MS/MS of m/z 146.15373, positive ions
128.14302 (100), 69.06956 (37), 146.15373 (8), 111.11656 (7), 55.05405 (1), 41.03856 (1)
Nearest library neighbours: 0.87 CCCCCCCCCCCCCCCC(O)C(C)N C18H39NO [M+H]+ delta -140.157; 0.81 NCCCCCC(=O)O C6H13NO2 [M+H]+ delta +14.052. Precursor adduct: [M+H]+. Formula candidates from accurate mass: C8H19NO (-1.5 ppm). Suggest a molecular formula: C8H19NO. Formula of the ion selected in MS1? C8H20NO+. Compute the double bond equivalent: 0. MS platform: Orbitrap ID-X. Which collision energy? 15% (normalized).
